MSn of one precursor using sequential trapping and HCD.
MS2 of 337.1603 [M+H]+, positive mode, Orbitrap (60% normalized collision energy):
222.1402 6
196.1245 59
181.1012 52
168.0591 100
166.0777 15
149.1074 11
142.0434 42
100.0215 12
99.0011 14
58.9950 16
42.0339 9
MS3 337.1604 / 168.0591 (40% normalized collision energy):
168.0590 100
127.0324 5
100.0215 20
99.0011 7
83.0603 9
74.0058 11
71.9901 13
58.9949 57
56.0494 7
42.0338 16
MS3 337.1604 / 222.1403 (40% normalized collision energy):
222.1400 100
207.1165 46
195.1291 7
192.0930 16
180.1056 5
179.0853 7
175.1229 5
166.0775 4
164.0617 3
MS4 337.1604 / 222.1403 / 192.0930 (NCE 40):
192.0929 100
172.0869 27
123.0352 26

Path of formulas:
C15H22FN6S+, minus C8H12FN3 gives C7H10N3S+
C15H22FN6S+, minus C3H5N3S gives C12H17FN3+, minus C2H6 gives C10H11FN3+
Q: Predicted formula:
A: C15H21FN6S
Q: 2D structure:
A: Cc1nnc(N2CCN(c3ncnc(C(C)(C)C)c3F)CC2)s1
